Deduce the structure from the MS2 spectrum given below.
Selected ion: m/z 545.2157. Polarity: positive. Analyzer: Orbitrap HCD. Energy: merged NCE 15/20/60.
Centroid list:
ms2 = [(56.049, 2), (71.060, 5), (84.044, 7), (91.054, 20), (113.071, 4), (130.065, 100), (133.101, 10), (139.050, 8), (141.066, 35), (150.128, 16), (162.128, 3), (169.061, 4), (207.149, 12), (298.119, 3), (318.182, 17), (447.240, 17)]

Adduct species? [M+H]+
Formula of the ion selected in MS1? C26H34N4O7P+
Do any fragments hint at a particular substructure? 130.065 = indolylmethyl (quinolinium); 91.054 = benzyl/tropylium
Chemical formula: C26H33N4O7P
Proposed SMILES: O=C(CNC(=O)C(COP(=O)(O)O)NC(=O)CCc1c[nH]c2ccccc12)NCCCCc1ccccc1
Which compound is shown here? BRCA1-IN-2
